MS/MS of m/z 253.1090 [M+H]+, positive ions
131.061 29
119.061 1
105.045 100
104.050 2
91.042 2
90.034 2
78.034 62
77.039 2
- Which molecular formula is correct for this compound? C14H12N4O
- Proposed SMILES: O=C(NCc1cn2ccccc2n1)c1ccncc1
- Identify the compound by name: N-({imidazo[1,2-a]pyridin-2-yl}methyl)pyridine-4-carboxamide
- Which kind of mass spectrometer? Bruker timsTOF Pro 2
- Collision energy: 60 eV
- Collision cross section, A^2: 158.2
